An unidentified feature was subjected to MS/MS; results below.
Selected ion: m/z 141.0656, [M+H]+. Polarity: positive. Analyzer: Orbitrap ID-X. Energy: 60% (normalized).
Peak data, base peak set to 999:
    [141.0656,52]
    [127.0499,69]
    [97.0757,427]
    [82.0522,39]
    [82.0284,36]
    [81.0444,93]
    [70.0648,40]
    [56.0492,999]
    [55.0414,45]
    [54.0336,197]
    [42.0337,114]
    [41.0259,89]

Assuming [M+H]+, what neutral mass results? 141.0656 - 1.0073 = 140.0583 Da.
Only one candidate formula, C6H8N2O2, falls inside +/-5 ppm (-1.8 ppm; RDBE 4).
Can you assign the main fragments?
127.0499 C5H7N2O2+, loss of CH2
97.0757 C5H9N2+, loss of carbon dioxide (CO2)
82.0522 C4H6N2+, loss of C2H3O2
81.0444 C4H5N2+, loss of C2H4O2
Our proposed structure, Cc1ncc(C(=O)O)n1C, matches the formula C6H8N2O2.
